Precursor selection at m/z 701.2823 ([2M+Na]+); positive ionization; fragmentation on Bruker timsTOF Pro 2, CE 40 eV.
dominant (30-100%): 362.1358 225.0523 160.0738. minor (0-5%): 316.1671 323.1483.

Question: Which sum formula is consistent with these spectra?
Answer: C20H21NO4
Question: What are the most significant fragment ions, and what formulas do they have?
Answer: 362.1358 C20H21NNaO4+; 225.0523 C12H10NaO3+; 160.0738 C8H11NNaO+
Question: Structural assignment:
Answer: N(C)(C(=O)CC1(C(=O)O)Cc2ccccc2C1)c1ccccc1OC
Question: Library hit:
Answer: 2-{[(2-methoxyphenyl)(methyl)carbamoyl]methyl}-2,3-dihydro-1H-indene-2-carboxylic acid
